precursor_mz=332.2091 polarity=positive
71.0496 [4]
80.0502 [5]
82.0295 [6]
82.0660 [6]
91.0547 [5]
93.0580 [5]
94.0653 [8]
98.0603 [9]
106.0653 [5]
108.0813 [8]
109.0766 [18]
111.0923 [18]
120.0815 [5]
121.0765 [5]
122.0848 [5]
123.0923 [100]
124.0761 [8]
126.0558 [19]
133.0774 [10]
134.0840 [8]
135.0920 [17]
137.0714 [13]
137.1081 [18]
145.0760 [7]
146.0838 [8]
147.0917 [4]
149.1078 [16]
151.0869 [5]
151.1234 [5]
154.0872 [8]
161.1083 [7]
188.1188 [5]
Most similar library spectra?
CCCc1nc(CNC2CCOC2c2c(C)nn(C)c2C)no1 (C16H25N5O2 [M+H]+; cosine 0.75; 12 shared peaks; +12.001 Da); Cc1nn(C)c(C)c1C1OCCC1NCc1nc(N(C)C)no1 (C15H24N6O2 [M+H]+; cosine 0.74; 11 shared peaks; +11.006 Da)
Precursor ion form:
[M+H]+
Neutral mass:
331.2008
What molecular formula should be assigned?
C17H25N5O2
Write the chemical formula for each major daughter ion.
137.1081 C8H13N2+; 126.0558 C6H8NO2+; 123.0923 C7H11N2+; 111.0923 C6H11N2+; 109.0766 C6H9N2+
Rings/DBs:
8
Functional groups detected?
amide; imidazole; pyrazole
Write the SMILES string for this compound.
Cc1nn(C)c(C)c1C1OCCC1NC(=O)CCCn1ccnc1
Compound:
4-(1H-imidazol-1-yl)-N-[(2R,3S)-2-(1,3,5-trimethyl-1H-pyrazol-4-yl)oxolan-3-yl]butanamide
Instrument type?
Bruker timsTOF Pro 2
Collision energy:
60 eV
CCS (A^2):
170.7
